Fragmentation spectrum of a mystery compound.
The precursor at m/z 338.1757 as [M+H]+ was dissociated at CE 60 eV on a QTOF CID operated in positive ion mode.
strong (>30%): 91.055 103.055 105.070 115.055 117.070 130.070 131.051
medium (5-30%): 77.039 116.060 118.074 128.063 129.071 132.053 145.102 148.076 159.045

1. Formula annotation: C21H23NO3
2. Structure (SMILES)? C(=O)(O)c1ccccc1CCC(=O)NC1(c2ccccc2C)CCC1
